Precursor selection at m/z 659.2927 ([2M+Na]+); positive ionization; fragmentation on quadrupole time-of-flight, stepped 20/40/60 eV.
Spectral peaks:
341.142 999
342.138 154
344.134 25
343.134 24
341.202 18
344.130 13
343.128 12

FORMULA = C16H22N4OS
FRAGMENTS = 341.142 C16H22N4NaOS+
RDBE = 8
